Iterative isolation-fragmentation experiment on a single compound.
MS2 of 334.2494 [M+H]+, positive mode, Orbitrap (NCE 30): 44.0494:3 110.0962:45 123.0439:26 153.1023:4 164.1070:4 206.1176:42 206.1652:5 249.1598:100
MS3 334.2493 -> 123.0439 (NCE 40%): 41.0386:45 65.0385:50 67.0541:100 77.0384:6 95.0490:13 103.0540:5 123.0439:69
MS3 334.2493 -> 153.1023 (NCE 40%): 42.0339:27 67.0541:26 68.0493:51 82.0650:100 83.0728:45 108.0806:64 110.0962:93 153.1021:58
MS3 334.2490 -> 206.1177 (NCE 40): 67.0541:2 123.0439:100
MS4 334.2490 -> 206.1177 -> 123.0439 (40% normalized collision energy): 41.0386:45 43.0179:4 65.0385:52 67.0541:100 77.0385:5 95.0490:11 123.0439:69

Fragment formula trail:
C19H32N3O2+ -(C12H25N3)-> C7H7O2+
C19H32N3O2+ -(C11H19NO)-> C8H13N2O+
C19H32N3O2+ -(C7H16N2)-> C12H16NO2+ -(C5H9N)-> C7H7O2+
1. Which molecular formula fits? C19H31N3O2
2. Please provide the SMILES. Cc1cc(C)c(C(=O)NCC2(N3CCCCC3)CCN(C)CC2)o1
